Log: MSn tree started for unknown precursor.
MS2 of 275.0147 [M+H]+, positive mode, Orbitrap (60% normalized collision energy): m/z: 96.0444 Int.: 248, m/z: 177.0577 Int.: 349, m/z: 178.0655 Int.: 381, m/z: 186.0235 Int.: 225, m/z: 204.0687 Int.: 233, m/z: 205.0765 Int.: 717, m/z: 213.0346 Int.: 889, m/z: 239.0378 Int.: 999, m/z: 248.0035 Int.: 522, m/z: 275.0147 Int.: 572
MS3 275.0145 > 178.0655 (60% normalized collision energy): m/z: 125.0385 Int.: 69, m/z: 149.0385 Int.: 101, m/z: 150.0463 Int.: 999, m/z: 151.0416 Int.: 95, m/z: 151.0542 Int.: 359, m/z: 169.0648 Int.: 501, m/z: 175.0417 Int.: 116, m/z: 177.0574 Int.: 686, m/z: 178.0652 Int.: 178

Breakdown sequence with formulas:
C14H9Cl2N2+ -(CHCl2N)-> C13H8N+
formula: C14H8Cl2N2
smiles: c1ccc(C(C#N)=Cc2cc(Cl)cc(Cl)c2)cn1
